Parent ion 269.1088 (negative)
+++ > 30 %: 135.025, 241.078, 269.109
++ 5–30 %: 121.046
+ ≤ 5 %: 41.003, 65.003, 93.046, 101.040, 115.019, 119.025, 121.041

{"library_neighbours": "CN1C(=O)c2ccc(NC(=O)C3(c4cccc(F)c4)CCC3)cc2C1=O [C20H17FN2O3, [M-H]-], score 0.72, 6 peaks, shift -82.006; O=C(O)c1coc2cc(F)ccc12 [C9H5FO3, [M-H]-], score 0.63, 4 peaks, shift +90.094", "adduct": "[M-H]-", "formula": "C16H15FN2O", "fragments": "241.078 C14H10FN2O-, 135.025 C8H4FO-, 121.046 C8H6F-", "smiles": "O=C(Nc1ccncc1)C1(c2ccc(F)cc2)CCC1", "instrument": "Orbitrap ID-X, MSn scans merged into one pseudo-MS2", "collision_energy": "stepped or merged NCE 20/30/40/60"}
